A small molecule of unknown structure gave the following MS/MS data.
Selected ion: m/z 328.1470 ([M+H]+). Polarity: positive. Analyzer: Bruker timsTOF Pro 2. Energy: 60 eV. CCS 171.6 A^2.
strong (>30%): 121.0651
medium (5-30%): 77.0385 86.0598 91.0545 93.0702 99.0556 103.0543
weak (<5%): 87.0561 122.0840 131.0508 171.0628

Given [M+H]+, one obtains M = 328.1470 - 1.0073 = 327.1397 Da.
A 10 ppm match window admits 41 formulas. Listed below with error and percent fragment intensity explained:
C15H19F2N3O3 +0.8 ppm, 100%
C10H17N9O4 -1.9 ppm, 100%
C15H22FN3O2S -6.0 ppm, 100%
C11H15F2N9O +9.1 ppm, 100%
The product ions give C15H19F2N3O3 and C10H17N9O4 the same support; formula: C15H19F2N3O3 (+0.8 ppm, RDBE 7).
Interpreting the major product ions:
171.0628 C9H9F2O+, loss of C6H11N3O2
121.0651 C8H9O+, loss of C7H11F2N3O2
103.0543 C8H7+, loss of C7H13F2N3O3
99.0556 C4H7N2O+, loss of C11H13F2NO2
93.0702 C7H9+, loss of C8H11F2N3O3
91.0545 C7H7+, loss of C8H13F2N3O3; benzyl/tropylium
86.0598 C4H8NO+, loss of C11H12F2N2O2
77.0385 C6H5+, loss of C9H15F2N3O3; phenyl
Give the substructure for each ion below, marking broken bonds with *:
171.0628 *C(C)c1ccc(OC(F)F)cc1
121.0651 *Oc1ccc(C(*)C)cc1
103.0543 *c1ccc(C(*)C)cc1
77.0385 *c1ccc(*)cc1
Verdict: N-{1-[4-(difluoromethoxy)phenyl]ethyl}-5-oxo-1,4-diazepane-1-carboxamide, formula C15H19F2N3O3, SMILES N(C(=O)N1CCNC(=O)CC1)C(C)c1ccc(OC(F)F)cc1.
